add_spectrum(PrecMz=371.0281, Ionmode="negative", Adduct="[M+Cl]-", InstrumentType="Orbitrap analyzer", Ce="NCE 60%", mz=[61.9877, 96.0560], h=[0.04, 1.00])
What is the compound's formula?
C14H17BrN4O
Which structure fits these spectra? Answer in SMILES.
Cc1nc(C)n(CC(C)C(=O)Nc2ccc(Br)cc2)n1
